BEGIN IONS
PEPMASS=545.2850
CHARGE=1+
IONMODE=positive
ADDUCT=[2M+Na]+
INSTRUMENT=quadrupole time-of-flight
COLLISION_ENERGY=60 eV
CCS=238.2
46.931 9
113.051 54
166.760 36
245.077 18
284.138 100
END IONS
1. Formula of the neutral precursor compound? C14H19N3O2
2. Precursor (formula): C28H38N6NaO4+
